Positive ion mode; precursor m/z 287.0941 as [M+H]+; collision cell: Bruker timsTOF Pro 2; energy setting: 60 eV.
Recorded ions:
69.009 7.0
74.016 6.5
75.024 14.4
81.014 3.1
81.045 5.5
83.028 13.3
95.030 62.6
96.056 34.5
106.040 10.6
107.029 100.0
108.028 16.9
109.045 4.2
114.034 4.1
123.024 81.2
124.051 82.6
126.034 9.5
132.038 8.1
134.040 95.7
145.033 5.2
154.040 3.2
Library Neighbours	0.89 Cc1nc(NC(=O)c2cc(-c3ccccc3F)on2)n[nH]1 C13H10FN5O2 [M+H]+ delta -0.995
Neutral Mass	286.0866
Candidate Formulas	C14H11FN4O2 (+0.8 ppm), C8H17Cl2FN6 (-2.6 ppm), C11H12F2N4O3 (-3.2 ppm), C9H12ClFN8 (+3.8 ppm), C7H16F2N6S2 (+7.8 ppm); 38 CHNOPSFCl formulas within 10 ppm
Formula	C14H11FN4O2
Rdbe	11
Smiles	Cc1cc(NC(=O)c2cc(-c3ccccc3F)on2)[nH]n1
Name	5-(2-fluorophenyl)-N-(3-methyl-1H-pyrazol-5-yl)-1,2-oxazole-3-carboxamide
